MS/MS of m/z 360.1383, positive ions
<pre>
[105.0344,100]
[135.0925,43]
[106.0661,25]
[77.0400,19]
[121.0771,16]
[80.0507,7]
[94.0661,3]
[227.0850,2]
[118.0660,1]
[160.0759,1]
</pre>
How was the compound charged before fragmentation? [M+H]+
Candidate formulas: C18H21N3O3S (+1.8 ppm), C16H23F2N3S2 (+2.4 ppm), C9H26N7O2PS2 (-4.7 ppm); 80 CHNOPSFCl formulas within 10 ppm
What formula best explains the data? C18H21N3O3S
Formula, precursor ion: C18H22N3O3S+
Identify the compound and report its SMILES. CC(c1ccncc1)N(C)S(=O)(=O)C1CN(C(=O)c2ccccc2)C1
Instrument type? Bruker timsTOF Pro 2
Collision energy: 40 eV
CCS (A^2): 180.5
